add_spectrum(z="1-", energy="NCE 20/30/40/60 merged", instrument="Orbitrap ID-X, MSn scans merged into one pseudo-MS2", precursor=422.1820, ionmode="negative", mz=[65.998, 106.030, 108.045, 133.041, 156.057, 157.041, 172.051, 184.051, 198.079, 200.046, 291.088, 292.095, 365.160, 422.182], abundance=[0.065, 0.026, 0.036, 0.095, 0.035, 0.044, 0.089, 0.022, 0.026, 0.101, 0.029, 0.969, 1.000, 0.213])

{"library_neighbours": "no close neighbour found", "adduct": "[M-H]-", "formula": "C22H25N5O4", "groups": "alcohol; urea; pyridine", "smiles": "CNC(=O)Nc1cc(Oc2cncc(C)c2)c(-c2ccc(OCC(C)(C)O)nc2)cn1"}
